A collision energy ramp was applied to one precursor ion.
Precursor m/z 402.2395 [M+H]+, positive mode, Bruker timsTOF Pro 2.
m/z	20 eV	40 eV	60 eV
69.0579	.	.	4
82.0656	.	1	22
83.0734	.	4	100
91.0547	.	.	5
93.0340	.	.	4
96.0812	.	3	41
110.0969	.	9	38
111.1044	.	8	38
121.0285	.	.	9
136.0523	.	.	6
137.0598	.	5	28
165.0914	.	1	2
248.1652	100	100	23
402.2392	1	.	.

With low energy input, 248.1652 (C15H22NO2+) is the prominent product ion; with high energy input, 83.0734 (C5H9N+) is.
- Annotate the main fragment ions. 248.1652 C15H22NO2+, 137.0598 C8H9O2+, 111.1044 C7H13N+, 110.0969 C7H12N+, 96.0812 C6H10N+, 83.0734 C5H9N+, 82.0656 C5H8N+
- Based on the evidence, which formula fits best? C22H31N3O4
- Identify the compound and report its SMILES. CCOc1ccccc1OCCN1CCCCC1c1nnc(C2CCOCC2)o1
